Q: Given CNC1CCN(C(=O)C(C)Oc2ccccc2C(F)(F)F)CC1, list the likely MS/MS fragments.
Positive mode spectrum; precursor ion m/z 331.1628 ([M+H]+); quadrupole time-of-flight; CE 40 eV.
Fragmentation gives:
|n|m/z|rel. int.|
|---|---|---|
|1|82.0658|85|
|2|83.0735|112|
|3|84.0814|430|
|4|110.0972|88|
|5|143.0314|791|
|6|147.0453|165|
|7|149.0414|168|
|8|152.1319|96|
|9|169.0475|228|
|10|180.0830|124|
|11|189.0534|1000|
|12|263.1560|104|
